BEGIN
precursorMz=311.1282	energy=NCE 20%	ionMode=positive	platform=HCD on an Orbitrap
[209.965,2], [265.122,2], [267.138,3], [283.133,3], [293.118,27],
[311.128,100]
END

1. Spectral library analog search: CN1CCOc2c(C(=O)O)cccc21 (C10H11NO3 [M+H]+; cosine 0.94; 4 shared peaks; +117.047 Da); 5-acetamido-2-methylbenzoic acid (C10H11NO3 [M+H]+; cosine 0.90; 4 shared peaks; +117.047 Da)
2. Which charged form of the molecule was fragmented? [M+H-H2O]+
3. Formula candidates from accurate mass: C19H20O5 (+1.3 ppm), C13H13FN10 (+1.9 ppm), C9H18F2N6O5 (+2.5 ppm); 25 CHNOPSFCl formulas within 5 ppm
4. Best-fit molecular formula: C19H20O5
5. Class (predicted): Tetralins
6. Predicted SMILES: CC1CC(=O)C2=C(CCC3(O)C2C(=O)c2cccc(O)c2C3O)C1
7. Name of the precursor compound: Panglimycin C
